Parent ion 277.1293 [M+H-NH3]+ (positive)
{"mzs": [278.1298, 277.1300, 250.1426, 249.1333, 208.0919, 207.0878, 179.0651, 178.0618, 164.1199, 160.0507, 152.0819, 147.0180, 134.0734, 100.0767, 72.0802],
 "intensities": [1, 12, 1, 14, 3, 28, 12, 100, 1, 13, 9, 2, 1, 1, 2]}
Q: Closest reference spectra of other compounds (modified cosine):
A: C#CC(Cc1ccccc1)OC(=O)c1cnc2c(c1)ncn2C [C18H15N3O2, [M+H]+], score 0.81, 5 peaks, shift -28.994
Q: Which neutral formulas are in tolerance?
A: C13H19N5O3 (-0.7 ppm), C13H27NO2S2 (+0.9 ppm), C11H24N3O4P (-6.4 ppm); 13 CHNOPSFCl formulas within 10 ppm
Q: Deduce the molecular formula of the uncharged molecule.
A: C13H19N5O3
Q: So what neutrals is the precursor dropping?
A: CO (carbon monoxide) to 249.1333
Q: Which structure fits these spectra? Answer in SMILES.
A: CNC(=O)c1cccc(NC(=O)NCC(C)(C)C(N)=O)n1
Q: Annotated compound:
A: 6-{[(2-carbamoyl-2,2-dimethylethyl)carbamoyl]amino}-N-methylpyridine-2-carboxamide
Q: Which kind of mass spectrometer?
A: Bruker timsTOF Pro 2
Q: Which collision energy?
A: 20 eV
Q: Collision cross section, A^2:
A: 164.3
